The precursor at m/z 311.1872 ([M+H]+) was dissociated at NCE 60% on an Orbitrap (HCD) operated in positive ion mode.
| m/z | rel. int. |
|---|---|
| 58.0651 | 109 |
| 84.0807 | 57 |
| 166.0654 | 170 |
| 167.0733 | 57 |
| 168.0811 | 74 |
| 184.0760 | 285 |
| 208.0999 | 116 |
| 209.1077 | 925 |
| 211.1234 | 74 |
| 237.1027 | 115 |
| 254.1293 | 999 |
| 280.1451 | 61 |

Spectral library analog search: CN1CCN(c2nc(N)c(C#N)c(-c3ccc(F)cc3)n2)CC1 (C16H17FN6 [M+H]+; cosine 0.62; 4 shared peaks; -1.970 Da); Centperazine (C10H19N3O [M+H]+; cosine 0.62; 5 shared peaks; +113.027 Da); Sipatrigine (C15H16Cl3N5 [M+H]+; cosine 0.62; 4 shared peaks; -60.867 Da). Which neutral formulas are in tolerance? C18H22N4O (+1.8 ppm), C15H23FN4O2 (-1.9 ppm), C14H27FO6 (+2.4 ppm), C18H30S2 (+3.3 ppm); 12 CHNOPSFCl formulas within 5 ppm. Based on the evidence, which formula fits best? C18H22N4O. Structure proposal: Cc1ccccc1-c1cc(N2CCN(C)CC2)ncc1C(N)=O.
